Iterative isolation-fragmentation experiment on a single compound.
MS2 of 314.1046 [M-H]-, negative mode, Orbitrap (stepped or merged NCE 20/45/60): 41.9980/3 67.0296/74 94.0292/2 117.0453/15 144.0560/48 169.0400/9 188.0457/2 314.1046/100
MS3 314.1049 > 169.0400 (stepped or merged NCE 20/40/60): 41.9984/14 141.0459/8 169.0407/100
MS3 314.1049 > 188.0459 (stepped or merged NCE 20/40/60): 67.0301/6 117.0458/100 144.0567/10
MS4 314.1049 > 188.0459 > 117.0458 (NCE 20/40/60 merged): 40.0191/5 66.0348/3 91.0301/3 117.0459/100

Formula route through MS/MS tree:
C18H12N5O- -(C8H7N3)-> C10H5N2O-
formula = C18H13N5O
smiles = O=C(Nc1cccc2ncccc12)c1ccc(-n2cccn2)nc1
